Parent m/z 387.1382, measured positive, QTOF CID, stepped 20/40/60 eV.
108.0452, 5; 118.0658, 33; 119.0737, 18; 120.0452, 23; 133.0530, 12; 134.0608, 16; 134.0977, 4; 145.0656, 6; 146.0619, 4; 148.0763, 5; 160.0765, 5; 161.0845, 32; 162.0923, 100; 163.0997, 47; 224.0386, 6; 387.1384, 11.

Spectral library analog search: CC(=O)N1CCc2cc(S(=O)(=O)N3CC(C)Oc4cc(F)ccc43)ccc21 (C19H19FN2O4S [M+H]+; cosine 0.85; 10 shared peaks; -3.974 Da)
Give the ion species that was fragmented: [M+H]+
Which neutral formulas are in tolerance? C12H24ClFN6O3S (+1.6 ppm), C20H22N2O4S (+2.3 ppm), C14H24ClF5O4 (+6.7 ppm); 140 CHNOPSFCl formulas within 10 ppm
Best-fit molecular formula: C20H22N2O4S
Major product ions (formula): 163.0997 C10H13NO+, 162.0923 C10H12NO+, 161.0845 C10H11NO+, 134.0608 C8H8NO+, 133.0530 C8H7NO+, 120.0452 C7H6NO+, 119.0737 C8H9N+, 118.0658 C8H8N+
Report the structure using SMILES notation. CCC1CN(S(=O)(=O)c2ccc3c(c2)CCN3C(C)=O)c2ccccc2O1
